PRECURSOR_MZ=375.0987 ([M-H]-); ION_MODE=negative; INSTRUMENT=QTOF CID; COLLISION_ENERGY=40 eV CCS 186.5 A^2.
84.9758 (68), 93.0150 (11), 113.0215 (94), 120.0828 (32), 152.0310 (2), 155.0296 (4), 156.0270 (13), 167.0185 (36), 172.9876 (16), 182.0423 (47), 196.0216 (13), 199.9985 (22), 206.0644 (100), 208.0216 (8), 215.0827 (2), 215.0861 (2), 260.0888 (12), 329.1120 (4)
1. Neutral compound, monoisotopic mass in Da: 376.1057
2. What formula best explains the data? C19H18F2N2O2S
3. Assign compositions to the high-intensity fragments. 206.0644 C11H12NOS-; 199.9985 C8H4F2NOS-; 182.0423 C9H6F2NO-; 113.0215 C6H3F2-; 84.9758 C3HOS-
4. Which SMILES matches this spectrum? Cc1ccc(NC(=O)C2CSCN2C(=O)c2cc(F)cc(F)c2)c(C)c1
